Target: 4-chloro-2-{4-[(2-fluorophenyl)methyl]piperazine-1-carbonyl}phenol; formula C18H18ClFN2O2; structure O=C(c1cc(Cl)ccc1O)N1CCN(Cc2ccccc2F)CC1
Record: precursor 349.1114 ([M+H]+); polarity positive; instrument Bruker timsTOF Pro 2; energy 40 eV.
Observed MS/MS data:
over 30%: 109.0450, 195.1296 | 5 to 30%: 85.0759, 154.9899 | up to 5%: 83.0294, 126.9946, 152.0875
Collision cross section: 184.1
